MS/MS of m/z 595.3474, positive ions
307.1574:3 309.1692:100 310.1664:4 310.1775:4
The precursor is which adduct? [2M+Na]+
Anyone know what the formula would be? C16H22N4O
Elemental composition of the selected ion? C32H44N8NaO2+
Label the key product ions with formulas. 309.1692 C16H22N4NaO+
MS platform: Bruker timsTOF Pro 2
CE: 40 eV
CCS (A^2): 254.5
